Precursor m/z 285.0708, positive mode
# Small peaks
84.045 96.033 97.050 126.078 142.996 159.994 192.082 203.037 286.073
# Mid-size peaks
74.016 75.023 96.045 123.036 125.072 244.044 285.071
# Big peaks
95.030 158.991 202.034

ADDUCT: [M+H]+
NEUTRAL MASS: 284.0631
FORMULA: C12H13FN2O3S
FRAGMENTS: 202.034 C8H9FNO2S+; 158.991 C6H4FO2S+; 95.030 C6H4F+
SMILES: Cc1cc(CN(C)S(=O)(=O)c2ccc(F)cc2)on1
NAME: 4-fluoro-N-methyl-N-[(3-methyl-1,2-oxazol-5-yl)methyl]benzene-1-sulfonamide
INSTRUMENT: Bruker timsTOF Pro 2
COLLISION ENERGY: 20/40/60 eV combined
CCS: 162.1
